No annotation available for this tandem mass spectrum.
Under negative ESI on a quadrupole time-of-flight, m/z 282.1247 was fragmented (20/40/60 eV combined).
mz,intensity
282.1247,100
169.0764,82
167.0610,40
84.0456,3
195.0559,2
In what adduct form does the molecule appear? [M-H]-
Suggest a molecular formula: C16H17N3O2
Assigned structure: O=C(Nc1cccnc1-c1ccccc1)N1CCC(O)C1
Which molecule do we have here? 3-hydroxy-N-(2-phenylpyridin-3-yl)pyrrolidine-1-carboxamide
